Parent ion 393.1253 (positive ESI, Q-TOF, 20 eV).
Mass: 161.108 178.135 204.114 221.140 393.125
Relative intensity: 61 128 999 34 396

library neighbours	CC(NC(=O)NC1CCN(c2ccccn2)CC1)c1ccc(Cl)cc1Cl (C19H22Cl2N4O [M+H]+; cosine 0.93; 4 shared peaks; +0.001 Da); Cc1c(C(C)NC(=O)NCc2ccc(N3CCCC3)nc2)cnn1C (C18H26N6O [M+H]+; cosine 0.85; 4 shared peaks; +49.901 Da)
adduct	[M+H]+
neutral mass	392.1171
candidate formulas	C14H18F6N2O4 (+2.4 ppm), C19H22Cl2N4O (+2.4 ppm), C17H26ClO6P (+6.3 ppm), C12H20F4N4O4S (+9.9 ppm); 163 CHNOPSFCl formulas within 10 ppm
formula	C19H22Cl2N4O
fragments	221.140 C11H17N4O+; 204.114 C11H14N3O+; 161.108 C10H13N2+
smiles	CC(NC(=O)NC1CCN(c2ccccn2)CC1)c1ccc(Cl)c(Cl)c1
name	1-[1-(3,4-dichlorophenyl)ethyl]-3-[1-(pyridin-2-yl)piperidin-4-yl]urea
